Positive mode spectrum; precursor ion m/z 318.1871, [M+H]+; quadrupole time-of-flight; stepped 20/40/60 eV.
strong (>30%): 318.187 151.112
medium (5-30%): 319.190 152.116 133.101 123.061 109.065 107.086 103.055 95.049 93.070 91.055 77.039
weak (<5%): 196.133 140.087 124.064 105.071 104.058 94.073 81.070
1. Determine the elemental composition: C19H24FNO2
2. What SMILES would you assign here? O=C(NCCc1cccc(F)c1)C12CC3CC(CC(O)(C3)C1)C2
3. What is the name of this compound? N-[2-(3-fluorophenyl)ethyl]-3-hydroxyadamantane-1-carboxamide
